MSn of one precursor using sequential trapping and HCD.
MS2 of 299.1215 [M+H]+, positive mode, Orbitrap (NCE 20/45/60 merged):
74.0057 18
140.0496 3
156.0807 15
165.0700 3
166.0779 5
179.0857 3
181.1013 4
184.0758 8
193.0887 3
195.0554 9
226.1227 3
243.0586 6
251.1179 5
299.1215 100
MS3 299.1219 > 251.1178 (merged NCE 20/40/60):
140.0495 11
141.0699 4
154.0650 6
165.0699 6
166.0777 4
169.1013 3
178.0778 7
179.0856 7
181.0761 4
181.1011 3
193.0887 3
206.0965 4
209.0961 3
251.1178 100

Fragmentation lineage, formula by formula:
C17H19N2OS+ -(CH4S)-> C16H15N2O+
FORMULA: C17H18N2OS
CLASS: Organoheterocyclic compounds / Diazanaphthalenes
SMILES: CSc1nc(=O)c2c([nH]1)-c1ccccc1CC21CCCC1
